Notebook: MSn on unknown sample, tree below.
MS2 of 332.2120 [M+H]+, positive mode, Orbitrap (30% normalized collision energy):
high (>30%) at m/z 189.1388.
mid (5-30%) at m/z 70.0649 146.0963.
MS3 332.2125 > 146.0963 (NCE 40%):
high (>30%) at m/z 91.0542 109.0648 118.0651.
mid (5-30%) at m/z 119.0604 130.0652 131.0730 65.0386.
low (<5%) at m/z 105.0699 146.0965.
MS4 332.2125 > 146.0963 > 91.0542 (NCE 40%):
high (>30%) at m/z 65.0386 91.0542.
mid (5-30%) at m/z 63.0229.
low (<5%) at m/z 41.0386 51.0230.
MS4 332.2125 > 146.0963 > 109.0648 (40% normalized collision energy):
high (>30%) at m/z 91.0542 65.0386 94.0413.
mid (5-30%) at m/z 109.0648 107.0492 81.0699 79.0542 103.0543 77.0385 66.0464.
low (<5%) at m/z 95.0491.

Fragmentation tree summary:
C22H26N3+ -(C12H14N2)-> C10H12N+ -(C3H5N)-> C7H7+
Q: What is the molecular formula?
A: C22H25N3
Q: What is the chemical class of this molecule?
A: Piperazines
Q: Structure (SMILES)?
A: Cc1cccc(N2CCN(CCc3ccc4ccccc4n3)CC2)c1
Q: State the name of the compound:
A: Centhaquine
